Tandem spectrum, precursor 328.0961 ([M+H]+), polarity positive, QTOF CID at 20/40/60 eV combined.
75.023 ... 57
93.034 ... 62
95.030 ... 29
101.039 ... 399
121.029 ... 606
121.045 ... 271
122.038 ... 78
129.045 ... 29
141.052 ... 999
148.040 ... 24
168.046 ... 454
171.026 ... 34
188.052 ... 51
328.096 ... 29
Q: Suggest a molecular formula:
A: C16H13F4NO2
Q: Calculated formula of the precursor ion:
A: C16H14F4NO2+
Q: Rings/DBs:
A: 9
Q: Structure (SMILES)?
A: CC(NC(=O)c1ccccc1OC(F)F)c1ccc(F)cc1F
Q: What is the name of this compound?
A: 2-(difluoromethoxy)-N-[1-(2,4-difluorophenyl)ethyl]benzamide
